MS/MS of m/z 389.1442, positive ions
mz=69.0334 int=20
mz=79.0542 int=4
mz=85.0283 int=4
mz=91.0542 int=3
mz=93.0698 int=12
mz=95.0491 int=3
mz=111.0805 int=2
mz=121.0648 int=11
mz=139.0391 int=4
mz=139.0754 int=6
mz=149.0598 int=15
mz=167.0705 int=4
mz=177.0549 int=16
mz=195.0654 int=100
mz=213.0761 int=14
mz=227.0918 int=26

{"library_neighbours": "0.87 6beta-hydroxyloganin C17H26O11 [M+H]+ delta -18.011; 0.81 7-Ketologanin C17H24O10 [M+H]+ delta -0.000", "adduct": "[M+H]+", "neutral_mass": "388.1369", "candidate_formulas": "C17H24O10 (-0.1 ppm), C21H25ClN2OS (-1.8 ppm), C8H21ClF4N8O3 (+2.1 ppm), C14H24F4N4S2 (-2.4 ppm); 63 CHNOPSFCl formulas within 5 ppm", "formula": "C17H24O10", "fragments": "227.0918 C11H15O5+, 213.0761 C10H13O5+, 195.0654 C10H11O4+, 177.0549 C10H9O3+, 149.0598 C9H9O2+, 121.0648 C8H9O+, 93.0698 C7H9+, 69.0334 C4H5O+", "class": "Prenol lipids / Terpene glycosides", "name": "Verbenalin", "smiles": "C1(CO)OC(OC2OC=C(C(=O)OC)C3C(=O)CC(C)C23)C(O)C(O)C1O", "main_family": "Verbenaceae", "instrument": "Orbitrap ID-X", "collision_energy": "NCE 15/20/60 merged"}
